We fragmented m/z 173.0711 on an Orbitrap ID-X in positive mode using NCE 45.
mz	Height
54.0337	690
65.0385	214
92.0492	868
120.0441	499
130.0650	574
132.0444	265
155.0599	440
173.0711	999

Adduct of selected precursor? [M+H-H2O]+
Molecular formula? C10H10N2O2
Compound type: Organoheterocyclic compounds > Diazanaphthalenes > Benzodiazines
What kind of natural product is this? Alkaloids > Anthranilic acid alkaloids
Putative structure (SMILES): CC(O)c1nc(=O)c2ccccc2[nH]1
Chemical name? Chrysogine
Has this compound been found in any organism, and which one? Penicillium chrysogenum, Gibberella pulicaris, Fusarium roseum
